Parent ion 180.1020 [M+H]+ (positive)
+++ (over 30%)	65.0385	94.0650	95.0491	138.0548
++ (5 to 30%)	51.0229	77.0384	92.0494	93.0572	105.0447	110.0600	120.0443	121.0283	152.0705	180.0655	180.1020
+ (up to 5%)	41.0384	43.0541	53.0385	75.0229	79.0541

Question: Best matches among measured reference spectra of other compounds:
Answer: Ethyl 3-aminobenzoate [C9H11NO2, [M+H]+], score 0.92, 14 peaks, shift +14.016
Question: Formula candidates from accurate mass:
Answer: C10H13NO2 (+0.5 ppm)
Question: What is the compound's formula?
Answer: C10H13NO2
Question: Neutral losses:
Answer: C2H4 (ethylene) to 152.0705, C3H6 (propene) to 138.0548
Question: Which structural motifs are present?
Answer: carboxylic acid, aniline nitrogen, benzene ring
Question: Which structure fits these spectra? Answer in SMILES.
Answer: CC(C)Nc1cccc(C(=O)O)c1
Question: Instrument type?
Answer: Orbitrap ID-X, MSn scans merged into one pseudo-MS2
Question: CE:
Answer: NCE 15/20/30/40/60 merged
